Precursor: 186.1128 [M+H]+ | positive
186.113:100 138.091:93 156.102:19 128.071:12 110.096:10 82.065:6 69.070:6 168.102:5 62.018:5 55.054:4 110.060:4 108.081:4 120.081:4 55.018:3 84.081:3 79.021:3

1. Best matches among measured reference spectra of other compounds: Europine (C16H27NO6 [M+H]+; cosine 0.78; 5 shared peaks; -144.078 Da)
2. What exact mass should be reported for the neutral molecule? 185.1052
3. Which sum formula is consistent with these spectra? C9H15NO3
4. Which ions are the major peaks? 156.102 C8H14NO2+; 138.091 C8H12NO+; 128.071 C6H10NO2+; 110.096 C7H12N+; 82.065 C5H8N+
5. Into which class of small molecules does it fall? Quinuclidones
6. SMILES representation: O=C1C2CCN(CC2)C1(CO)CO
7. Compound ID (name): prima-1
8. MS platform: Orbitrap ID-X, MSn scans merged into one pseudo-MS2
9. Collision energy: merged NCE 20/40/45/60
